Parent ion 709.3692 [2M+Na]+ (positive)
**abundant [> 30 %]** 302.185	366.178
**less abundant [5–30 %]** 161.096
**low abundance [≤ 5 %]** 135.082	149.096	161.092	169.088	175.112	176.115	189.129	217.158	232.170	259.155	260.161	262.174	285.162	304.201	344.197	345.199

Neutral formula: C19H25N3O3. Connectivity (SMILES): C1(CCc2ccc(OCC)cc2)CCN(C(=O)c2noc(C)n2)CC1. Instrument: Bruker timsTOF Pro 2. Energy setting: 60 eV. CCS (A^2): 275.8.
